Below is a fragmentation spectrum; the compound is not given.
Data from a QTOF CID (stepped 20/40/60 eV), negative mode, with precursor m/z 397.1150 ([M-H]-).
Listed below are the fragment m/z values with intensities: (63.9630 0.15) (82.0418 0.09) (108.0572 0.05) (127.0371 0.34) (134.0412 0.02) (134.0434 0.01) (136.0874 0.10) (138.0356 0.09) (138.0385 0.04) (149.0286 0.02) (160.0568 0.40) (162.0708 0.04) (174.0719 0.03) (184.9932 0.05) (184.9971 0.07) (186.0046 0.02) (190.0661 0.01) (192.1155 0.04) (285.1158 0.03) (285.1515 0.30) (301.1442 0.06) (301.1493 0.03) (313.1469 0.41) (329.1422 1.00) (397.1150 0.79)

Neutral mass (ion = [M-H]-): 397.1150 + 1.0073 = 398.1223 Da.
A 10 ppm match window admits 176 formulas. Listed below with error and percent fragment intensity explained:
C17H20F2N4O3S -0.4 ppm, 100%
C18H24FN2O3PS -1.6 ppm, 100%
C19H24ClFN2O2S -2.1 ppm, 100%
Tie-break: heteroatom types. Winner C17H20F2N4O3S (-0.4 ppm, RDBE 9); runner-up C18H24FN2O3PS needs more element kinds.
Major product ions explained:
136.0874 C7H10N3-, loss of C10H9F2NO3S
127.0371 C7H5F2-, loss of C10H14N4O3S
108.0572 C5H6N3-, loss of C12H13F2NO3S
63.9630 O2S-, loss of C17H19F2N4O
Solution: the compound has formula C17H20F2N4O3S and SMILES CCn1nccc1N1CCCC(NS(=O)(=O)Cc2c(F)cccc2F)C1=O.
